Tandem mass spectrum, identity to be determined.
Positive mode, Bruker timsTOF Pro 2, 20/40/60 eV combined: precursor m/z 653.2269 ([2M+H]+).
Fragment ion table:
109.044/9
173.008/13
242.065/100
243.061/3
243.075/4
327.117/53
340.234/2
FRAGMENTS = 242.065 C11H13FNO2S+, 109.044 C7H6F+
FORMULA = C15H19FN2O3S
RDBE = 7
SMILES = Cc1cc(F)cc(S(=O)(=O)N2CCCC2C(=O)NC2CC2)c1
